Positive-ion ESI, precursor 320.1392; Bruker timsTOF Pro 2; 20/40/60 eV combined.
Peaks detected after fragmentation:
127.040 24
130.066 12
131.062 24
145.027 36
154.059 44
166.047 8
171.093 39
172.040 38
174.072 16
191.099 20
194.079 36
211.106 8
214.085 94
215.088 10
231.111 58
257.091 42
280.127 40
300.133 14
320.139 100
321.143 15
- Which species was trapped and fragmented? [M+H]+
- Formula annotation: C14H17F4N3O
- Structure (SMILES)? O=C(NCCF)NC1CCN(c2ccccc2C(F)(F)F)C1
